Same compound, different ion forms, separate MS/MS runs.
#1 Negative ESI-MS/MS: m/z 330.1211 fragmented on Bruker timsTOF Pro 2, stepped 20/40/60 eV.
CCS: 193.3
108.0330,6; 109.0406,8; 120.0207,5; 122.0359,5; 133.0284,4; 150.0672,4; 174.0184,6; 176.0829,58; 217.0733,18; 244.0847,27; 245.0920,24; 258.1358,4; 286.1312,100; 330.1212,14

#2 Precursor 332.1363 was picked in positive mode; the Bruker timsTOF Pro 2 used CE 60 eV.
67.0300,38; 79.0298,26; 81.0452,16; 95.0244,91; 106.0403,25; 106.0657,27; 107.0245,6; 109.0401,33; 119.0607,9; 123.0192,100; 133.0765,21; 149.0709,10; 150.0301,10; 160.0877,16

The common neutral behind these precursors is 331.1284 from 330.1211 as [M-H]-, 331.1290 from 332.1363 as [M+H]+.
1. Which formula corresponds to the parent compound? C15H17N5O4
2. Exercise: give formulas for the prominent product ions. from the [M-H]- precursor, 286.1312 C14H16N5O2-, 244.0847 C11H10N5O2-, 176.0829 C9H10N3O-, 122.0359 C5H4N3O-, 109.0406 C5H5N2O-
3. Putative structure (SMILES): CC(C)C(NC(=O)c1cnc(C(=O)O)cn1)c1nc(C2CC2)no1
